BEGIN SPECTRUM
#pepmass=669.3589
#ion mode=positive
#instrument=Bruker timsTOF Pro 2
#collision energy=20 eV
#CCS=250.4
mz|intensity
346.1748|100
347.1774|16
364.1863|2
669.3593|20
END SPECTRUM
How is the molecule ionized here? [2M+Na]+. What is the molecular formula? C16H25N3O4. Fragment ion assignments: 346.1748 C16H25N3NaO4+.
